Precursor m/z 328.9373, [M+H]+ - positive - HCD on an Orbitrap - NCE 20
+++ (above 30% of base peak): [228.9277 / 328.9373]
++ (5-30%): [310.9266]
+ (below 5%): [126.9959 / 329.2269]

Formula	C12H6Cl2N2OS2
Groups	amide; benzene ring; thiophene; thiazole; aryl chloride
Smiles	O=C(Nc1nccs1)c1sc2cc(Cl)ccc2c1Cl
